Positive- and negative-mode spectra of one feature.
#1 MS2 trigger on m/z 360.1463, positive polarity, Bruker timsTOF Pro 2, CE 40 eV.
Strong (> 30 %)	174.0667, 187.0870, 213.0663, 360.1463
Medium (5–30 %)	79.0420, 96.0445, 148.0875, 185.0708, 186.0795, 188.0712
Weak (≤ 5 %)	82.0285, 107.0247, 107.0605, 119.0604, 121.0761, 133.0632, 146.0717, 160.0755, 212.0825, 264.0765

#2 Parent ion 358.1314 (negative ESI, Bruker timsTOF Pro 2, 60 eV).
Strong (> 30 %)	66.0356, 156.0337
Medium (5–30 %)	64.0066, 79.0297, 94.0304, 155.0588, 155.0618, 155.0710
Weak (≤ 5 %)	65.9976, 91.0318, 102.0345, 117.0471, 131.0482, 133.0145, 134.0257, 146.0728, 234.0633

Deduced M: 359.1390 from 360.1463 as [M+H]+, 359.1387 from 358.1314 as [M-H]-.
1. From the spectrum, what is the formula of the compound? C20H17N5O2
2. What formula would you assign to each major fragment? from the [M-H]- precursor, 155.0618 C10H7N2-; 134.0257 C7H4NO2-; 94.0304 C5H4NO-; 79.0297 C4H3N2-; 66.0356 C4H4N-
3. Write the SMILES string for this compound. c1cnccc1Oc1ccc(NC(=O)c2cnn(C)c2-n2cccc2)cc1
